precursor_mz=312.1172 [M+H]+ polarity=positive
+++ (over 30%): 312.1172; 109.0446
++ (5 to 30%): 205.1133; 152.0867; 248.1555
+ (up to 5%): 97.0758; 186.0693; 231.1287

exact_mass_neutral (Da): 311.1104
Candidate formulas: C12H20F2NO4P (+0.4 ppm), C14H18FN3O2S (-1.5 ppm), C11H16F3N3O4 (+2.0 ppm), C9H18F5N3OS (+2.7 ppm), C15H22NO2PS (-3.1 ppm); 18 CHNOPSFCl formulas within 5 ppm
Which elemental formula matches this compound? C14H18FN3O2S
Are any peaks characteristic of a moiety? 109.0446 = fluorobenzyl
Proposed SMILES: C(CNS(=O)(=O)Cc1cccc(F)c1)n1nc(C)cc1C
Which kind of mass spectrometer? Orbitrap ID-X
Energy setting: NCE 20
